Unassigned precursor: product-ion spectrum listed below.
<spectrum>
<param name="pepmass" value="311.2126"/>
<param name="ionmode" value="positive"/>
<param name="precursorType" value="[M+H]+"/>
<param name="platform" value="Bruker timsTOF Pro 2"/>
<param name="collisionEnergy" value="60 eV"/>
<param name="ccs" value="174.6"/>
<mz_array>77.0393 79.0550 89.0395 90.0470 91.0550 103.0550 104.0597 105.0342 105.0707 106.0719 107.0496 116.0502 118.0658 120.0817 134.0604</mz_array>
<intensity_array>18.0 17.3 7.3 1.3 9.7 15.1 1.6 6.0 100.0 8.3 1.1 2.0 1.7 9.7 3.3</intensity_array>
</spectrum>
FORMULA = C20H26N2O
GROUPS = amide; primary amine; benzene ring
SMILES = CCC(Cc1ccc(C)cc1)N(C)C(=O)c1ccc(CN)cc1
